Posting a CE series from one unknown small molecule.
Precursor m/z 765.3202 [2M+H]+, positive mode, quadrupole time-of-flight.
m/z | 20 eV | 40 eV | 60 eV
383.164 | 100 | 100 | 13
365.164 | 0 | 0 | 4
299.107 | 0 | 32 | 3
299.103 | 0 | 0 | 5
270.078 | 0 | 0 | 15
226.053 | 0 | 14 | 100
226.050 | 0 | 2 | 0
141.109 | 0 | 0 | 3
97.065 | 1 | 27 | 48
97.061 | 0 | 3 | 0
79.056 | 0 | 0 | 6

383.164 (C18H27N2O5S+) dominates at low energy and 226.053 (C10H12NO3S+) at high energy.
FRAGMENTS: 383.164 C18H27N2O5S+; 270.078 C12H16NO4S+; 226.053 C10H12NO3S+; 97.065 C6H9O+
FORMULA: C18H26N2O5S
NAME: 3-{1,8-dioxa-4-azaspiro[5.5]undecane-4-carbonyl}-N-ethyl-4-methylbenzene-1-sulfonamide
SMILES: CCNS(=O)(=O)c1ccc(C)c(C(=O)N2CCOC3(CCCOC3)C2)c1
